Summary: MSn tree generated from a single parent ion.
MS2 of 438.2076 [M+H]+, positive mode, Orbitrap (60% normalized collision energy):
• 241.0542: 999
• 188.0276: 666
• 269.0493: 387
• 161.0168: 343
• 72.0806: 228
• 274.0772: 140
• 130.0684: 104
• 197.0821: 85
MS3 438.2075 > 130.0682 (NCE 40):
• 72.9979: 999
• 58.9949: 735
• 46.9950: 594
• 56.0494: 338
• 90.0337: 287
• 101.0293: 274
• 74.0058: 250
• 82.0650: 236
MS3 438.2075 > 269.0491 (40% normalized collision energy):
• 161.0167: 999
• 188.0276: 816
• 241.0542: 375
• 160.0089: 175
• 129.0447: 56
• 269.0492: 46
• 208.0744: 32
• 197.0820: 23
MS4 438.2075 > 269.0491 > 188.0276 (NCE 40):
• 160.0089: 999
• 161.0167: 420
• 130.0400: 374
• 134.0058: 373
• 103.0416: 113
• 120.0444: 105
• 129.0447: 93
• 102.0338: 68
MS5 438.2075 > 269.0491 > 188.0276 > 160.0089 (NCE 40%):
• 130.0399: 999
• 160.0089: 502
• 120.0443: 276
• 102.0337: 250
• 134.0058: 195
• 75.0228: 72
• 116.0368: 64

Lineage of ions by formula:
C22H28N7OS+ -(C16H16N6O)-> C6H12NS+
C22H28N7OS+ -(C9H19N3)-> C13H9N4OS+
Question: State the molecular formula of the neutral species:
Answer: C22H27N7OS
Question: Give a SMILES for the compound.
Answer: c1c(C)nn(CCc2nc3c4ccccc4nc(SCC(=O)N(CC)CC)n3n2)c1C
